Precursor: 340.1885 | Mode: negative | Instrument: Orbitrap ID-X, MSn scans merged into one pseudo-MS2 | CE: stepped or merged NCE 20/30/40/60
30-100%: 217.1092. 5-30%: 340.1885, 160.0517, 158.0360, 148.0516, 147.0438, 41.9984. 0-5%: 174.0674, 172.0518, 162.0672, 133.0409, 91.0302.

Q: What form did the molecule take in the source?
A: [M-H]-
Q: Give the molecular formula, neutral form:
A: C17H23N7O
Q: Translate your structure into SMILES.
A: CC(C)c1n[nH]c(CN2CCN(c3cccc4[nH]c(=O)[nH]c34)CC2)n1
